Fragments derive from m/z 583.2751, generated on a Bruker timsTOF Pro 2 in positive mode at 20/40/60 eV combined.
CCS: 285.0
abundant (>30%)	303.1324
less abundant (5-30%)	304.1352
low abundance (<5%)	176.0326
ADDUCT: [2M+Na]+
NEUTRAL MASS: 280.1423
FORMULA: C14H20N2O4
FRAGMENTS: 303.1324 C14H20N2NaO4+
SMILES: CCC(CC)(CNC(=O)c1cccn(C)c1=O)C(=O)O
